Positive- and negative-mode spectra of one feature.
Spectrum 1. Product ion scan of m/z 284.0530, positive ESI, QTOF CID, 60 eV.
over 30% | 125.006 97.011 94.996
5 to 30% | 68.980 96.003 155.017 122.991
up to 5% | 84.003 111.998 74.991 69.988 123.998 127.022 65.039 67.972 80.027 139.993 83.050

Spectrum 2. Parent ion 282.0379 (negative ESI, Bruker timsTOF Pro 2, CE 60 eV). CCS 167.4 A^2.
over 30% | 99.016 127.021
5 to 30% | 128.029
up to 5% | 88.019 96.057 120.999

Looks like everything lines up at 283.0457 from 284.0530 as [M+H]+; 283.0452 from 282.0379 as [M-H]- neutral.
Formula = C11H13N3O2S2
Fragments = from the [M-H]- precursor, 128.029 C4H6N3S-
Smiles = CCc1nnc(SCc2cc(C(=O)OC)cs2)[nH]1
